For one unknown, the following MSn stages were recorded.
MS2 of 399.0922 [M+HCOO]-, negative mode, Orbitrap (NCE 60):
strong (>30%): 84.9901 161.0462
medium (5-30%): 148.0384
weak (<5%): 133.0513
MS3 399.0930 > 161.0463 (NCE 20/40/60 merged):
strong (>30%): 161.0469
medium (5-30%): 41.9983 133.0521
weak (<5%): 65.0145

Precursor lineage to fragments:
C16H14F3N4O5- -(C9H9F3O4)-> C7H5N4O-
Formula	C15H13F3N4O3
Smiles	c1nc(NC(CO)c2ccccc2OC(F)(F)F)c2c(C)noc2n1
